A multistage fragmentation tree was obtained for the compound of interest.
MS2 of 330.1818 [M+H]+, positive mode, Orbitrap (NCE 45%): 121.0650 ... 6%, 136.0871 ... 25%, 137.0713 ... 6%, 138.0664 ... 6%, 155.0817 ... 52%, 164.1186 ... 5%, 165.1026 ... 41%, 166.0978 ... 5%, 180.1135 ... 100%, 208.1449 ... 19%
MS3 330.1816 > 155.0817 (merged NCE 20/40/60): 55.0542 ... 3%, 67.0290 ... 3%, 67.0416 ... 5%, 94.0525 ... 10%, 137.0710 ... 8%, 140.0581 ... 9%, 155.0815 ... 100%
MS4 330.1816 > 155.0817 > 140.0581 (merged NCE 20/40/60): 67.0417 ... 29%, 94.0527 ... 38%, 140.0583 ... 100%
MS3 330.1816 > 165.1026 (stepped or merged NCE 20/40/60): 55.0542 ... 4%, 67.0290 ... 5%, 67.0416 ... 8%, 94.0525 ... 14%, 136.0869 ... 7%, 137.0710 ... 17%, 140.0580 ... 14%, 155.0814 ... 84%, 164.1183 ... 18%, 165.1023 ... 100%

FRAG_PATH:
C18H24N3O3+ -(C9H11NO2)-> C9H13N2O+
formula: C18H23N3O3
smiles: C(C)n1nc(C(C)C)cc1C(=O)N1CCOc2cc(O)ccc2C1
